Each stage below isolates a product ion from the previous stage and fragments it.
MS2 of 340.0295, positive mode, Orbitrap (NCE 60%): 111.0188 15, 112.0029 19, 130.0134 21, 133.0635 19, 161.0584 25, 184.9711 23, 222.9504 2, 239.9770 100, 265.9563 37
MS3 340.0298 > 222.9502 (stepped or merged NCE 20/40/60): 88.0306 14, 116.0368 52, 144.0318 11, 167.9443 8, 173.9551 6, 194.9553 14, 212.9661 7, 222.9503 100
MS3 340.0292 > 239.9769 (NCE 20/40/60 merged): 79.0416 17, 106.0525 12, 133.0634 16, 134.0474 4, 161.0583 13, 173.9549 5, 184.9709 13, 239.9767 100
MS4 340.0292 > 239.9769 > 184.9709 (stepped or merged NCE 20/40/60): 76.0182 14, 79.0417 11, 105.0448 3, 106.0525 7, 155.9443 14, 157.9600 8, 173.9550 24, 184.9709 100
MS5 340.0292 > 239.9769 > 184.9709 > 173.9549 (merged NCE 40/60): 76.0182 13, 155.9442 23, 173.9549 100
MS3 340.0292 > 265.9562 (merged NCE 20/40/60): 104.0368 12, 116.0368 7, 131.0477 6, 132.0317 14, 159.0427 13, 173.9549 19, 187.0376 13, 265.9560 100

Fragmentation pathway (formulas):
C13H15BrN3O3+ -(C5H8O2)-> C8H7BrN3O+ -(C2HNO)-> C6H6BrN2+
C13H15BrN3O3+ -(C4H10O)-> C9H5BrN3O2+
Identify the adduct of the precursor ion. [M+H]+
Formula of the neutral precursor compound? C13H14BrN3O3
Inferred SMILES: CCOc1nc(C(=O)N(CC)c2ccc(Br)cn2)co1
